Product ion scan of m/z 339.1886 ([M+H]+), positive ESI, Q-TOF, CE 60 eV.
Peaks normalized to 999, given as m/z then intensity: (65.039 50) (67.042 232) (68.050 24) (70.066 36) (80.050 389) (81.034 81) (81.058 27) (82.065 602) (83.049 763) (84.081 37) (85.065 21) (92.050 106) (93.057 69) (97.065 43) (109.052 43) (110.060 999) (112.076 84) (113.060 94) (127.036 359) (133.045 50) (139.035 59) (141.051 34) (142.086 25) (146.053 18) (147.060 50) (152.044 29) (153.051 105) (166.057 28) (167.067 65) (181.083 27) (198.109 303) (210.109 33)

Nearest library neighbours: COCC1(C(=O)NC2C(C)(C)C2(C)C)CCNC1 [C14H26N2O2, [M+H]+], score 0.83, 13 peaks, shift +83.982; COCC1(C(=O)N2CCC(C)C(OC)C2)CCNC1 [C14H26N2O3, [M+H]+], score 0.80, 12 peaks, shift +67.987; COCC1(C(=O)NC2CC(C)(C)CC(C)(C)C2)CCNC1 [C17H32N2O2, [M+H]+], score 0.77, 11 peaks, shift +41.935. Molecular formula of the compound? C18H24F2N2O2. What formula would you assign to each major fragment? 110.060 C6H8NO+, 83.049 C5H7O+, 82.065 C5H8N+. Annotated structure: c1ccc(F)c(F)c1C1CCN(C(=O)C2(COC)CCNC2)CC1.
